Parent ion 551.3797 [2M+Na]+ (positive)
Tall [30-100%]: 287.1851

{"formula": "C14H24N4O", "instrument": "Bruker timsTOF Pro 2", "collision_energy": "60 eV", "ccs": "262.6"}
